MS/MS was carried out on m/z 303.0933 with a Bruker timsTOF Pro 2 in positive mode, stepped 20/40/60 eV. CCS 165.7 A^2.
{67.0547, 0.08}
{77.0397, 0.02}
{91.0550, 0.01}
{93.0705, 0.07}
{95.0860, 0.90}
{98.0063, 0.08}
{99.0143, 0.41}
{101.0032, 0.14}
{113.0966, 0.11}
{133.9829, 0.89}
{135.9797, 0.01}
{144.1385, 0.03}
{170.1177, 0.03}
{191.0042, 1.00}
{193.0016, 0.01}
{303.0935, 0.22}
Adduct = [M+H]+
Candidate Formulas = C13H19ClN2O2S (+1.5 ppm), C12H16FN2O4P (+9.4 ppm), C16H15FN2OS (-9.6 ppm); 55 CHNOPSFCl formulas within 10 ppm
Formula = C13H19ClN2O2S
Fragments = 191.0042 C6H8ClN2OS+, 133.9829 C4H5ClNS+, 113.0966 C7H13O+, 99.0143 C4H5NS+, 95.0860 C7H11+
Rdbe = 5
Groups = alcohol, urea, thiophene, aryl chloride
Smiles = CN(C(=O)Nc1ccsc1Cl)C1CCC(CO)CC1
